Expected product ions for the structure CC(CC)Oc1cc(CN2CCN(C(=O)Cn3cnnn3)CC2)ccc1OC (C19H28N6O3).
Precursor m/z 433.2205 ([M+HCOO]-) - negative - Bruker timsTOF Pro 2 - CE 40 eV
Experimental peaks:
93.036	4
121.029	4
135.046	4
149.050	5
161.049	5
162.056	3
175.124	20
206.107	41
218.118	21
221.129	100
245.165	3
248.137	3
262.173	4
302.146	4
318.141	6
344.197	3
345.198	3
359.206	3
Ion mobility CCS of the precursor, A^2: 205.9
